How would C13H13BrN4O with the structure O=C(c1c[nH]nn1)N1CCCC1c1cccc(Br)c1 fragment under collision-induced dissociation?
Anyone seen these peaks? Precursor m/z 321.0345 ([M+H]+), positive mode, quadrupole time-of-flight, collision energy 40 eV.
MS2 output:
Product m/z;intensity;Annotation
96.019;0.325;C3H2N3O+
115.054;0.194;C9H7+
117.059;0.165;
128.062;0.431;C10H8+
129.071;0.546;C10H9+
130.078;1.000;C10H10+
168.965;0.135;C7H6Br+
195.976;0.102;C8H7BrN+
Collision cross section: 164.1
